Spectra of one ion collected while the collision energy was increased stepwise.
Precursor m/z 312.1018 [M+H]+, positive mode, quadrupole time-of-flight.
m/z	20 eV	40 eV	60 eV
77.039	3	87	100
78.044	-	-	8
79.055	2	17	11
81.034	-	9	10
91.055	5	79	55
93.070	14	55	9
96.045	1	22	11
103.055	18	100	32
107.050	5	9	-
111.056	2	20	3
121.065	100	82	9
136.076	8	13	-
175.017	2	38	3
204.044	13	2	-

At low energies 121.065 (C8H9O+) dominates the spectrum; 77.039 (C6H5+) does so at high energies.
Fragments: 204.044 C6H10N3O3S+; 175.017 C5H7N2O3S+; 136.076 C8H10NO+; 121.065 C8H9O+; 111.056 C5H7N2O+; 103.055 C8H7+; 96.045 C5H6NO+; 93.070 C7H9+
Formula: C13H17N3O4S
Smiles: Cc1cc(CNS(=O)(=O)N2CCCC2c2ccco2)on1
